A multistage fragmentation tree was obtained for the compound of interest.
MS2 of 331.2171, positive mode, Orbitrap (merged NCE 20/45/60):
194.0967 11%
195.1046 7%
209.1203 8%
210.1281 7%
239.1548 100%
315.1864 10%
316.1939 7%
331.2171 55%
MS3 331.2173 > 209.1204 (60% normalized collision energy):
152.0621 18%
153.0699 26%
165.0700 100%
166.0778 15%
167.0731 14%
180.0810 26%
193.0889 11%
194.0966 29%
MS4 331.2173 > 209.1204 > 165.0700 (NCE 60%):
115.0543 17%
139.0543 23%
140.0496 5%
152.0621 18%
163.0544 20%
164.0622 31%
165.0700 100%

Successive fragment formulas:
C23H27N2+ -(C8H12N)-> C15H15N+ -(C2H6N)-> C13H9+
1. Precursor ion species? [M+H]+
2. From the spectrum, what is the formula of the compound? C23H26N2
3. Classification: Benzenoids / Triphenyl compounds
4. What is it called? Leucomalachite green
5. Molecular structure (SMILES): c1cc(N(C)C)ccc1C(c1ccccc1)c1ccc(N(C)C)cc1
